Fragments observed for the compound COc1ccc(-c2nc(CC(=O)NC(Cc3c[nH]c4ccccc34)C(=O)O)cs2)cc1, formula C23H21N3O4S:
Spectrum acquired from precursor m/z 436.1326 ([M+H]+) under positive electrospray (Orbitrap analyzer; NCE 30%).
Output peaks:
strong (>30%): 159.0917 204.0478 232.0427 250.0532
medium (5-30%): 120.0808 169.0761 188.0707 206.0635 249.0692 259.0533 372.1163 390.1269
